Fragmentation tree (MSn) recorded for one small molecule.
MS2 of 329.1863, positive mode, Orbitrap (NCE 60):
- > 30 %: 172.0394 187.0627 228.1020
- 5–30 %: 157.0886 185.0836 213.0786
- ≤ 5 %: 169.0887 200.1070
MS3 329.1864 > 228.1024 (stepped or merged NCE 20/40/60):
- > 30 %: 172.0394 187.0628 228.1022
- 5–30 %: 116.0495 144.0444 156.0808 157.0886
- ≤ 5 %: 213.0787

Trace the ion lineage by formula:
C19H25N2O3+ -(C5H11NO)-> C14H14NO2+
Q: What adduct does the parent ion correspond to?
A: [M+H]+
Q: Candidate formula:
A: C19H24N2O3
Q: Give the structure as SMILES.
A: COc1ccc2c(c1)c(C(=O)NCC(O)C1CC1)c(C)n2C1CC1
